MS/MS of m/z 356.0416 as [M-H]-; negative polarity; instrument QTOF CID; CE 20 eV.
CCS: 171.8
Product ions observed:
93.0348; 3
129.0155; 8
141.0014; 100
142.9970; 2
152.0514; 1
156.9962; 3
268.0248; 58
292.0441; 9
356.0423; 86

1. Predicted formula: C15H13F2NO5S
2. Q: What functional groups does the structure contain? carboxylic acid, alcohol, aniline nitrogen, sulfonamide, benzene ring, aryl fluoride
3. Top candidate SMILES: OCCN(c1ccc(F)cc1F)S(=O)(=O)c1cccc(C(=O)O)c1
4. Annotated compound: 3-[(2,4-difluorophenyl)(2-hydroxyethyl)sulfamoyl]benzoic acid
